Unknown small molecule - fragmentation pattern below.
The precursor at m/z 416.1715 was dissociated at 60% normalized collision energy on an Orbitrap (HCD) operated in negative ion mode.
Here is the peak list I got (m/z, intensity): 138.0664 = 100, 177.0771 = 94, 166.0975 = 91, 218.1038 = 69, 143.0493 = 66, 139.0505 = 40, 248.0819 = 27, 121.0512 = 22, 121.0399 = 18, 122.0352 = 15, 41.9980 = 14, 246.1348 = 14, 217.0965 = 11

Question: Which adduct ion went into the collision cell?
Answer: [M-H]-
Question: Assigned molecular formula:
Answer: C23H23N5O3
Question: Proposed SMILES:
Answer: CCOc1ccc2ccccc2c1C(=O)Nc1cc(C)nn1-c1nc(=O)cc(CC)[nH]1
